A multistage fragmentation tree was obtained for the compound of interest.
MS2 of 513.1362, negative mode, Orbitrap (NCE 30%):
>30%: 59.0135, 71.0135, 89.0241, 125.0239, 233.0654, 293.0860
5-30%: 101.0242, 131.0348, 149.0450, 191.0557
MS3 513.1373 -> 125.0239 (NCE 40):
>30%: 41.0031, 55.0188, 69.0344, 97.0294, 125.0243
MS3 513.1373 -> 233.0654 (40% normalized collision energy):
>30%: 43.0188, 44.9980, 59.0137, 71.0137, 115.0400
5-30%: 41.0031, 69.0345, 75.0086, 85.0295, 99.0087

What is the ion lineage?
C20H30ClO13- -(C14H25ClO10)-> C6H5O3-
C20H30ClO13- -(C11H17ClO6)-> C9H13O7-
{"adduct": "[M+Cl]-", "formula": "C20H30O13", "class": "Organooxygen compounds / Carbohydrates and carbohydrate conjugates", "smiles": "COc1cc(OC2OC(COC3OCC(O)C(O)C3O)C(O)C(O)C2O)cc(OC)c1OC"}
